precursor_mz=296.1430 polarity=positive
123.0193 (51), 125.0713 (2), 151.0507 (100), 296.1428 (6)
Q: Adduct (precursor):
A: [M+H]+
Q: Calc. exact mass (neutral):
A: 295.1354
Q: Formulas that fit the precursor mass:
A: C12H15F2N7 (+0.1 ppm), C14H21N3O2S (+0.9 ppm), C9H16F3N7O (-3.8 ppm), C19H18FNO (-5.1 ppm), C16H19F2NO2 (-9.0 ppm); 23 CHNOPSFCl formulas within 10 ppm
Q: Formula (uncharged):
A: C14H21N3O2S
Q: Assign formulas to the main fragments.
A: 151.0507 C7H7N2O2+, 123.0193 C5H3N2O2+
Q: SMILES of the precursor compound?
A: CCSC1CCCC1NC(=O)c1cnn2c1OCCC2
Q: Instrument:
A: Bruker timsTOF Pro 2
Q: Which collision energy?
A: 20/40/60 eV combined
Q: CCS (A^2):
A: 169.1
